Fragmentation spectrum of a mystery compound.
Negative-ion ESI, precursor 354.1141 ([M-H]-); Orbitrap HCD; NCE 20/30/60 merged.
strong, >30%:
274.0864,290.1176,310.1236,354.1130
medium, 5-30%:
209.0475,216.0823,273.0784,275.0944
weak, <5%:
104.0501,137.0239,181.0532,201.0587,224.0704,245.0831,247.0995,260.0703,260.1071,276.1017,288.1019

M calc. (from [M-H]-): 354.1141 + 1.0073 = 355.1214 Da
Taking C20H18FNO4 from the 41 candidates at 5 ppm (-1.7 ppm error, RDBE 12).
Top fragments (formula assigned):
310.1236 C19H17FNO2-, loss of carbon dioxide (CO2)
290.1176 C19H16NO2-, loss of CHFO2
288.1019 C19H14NO2-, loss of CH3FO2
276.1017 C18H14NO2-, loss of C2H3FO2
275.0944 C18H13NO2-, loss of C2H4FO2
274.0864 C18H12NO2-, loss of C2H5FO2
273.0784 C18H11NO2-, loss of C2H6FO2
260.0703 C17H10NO2-, loss of C3H7FO2
209.0475 C13H7NO2-, loss of C7H10FO2
The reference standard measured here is Vidofludimus, C20H18FNO4, COc1cccc(-c2ccc(NC(=O)C3=C(C(=O)O)CCC3)c(F)c2)c1.
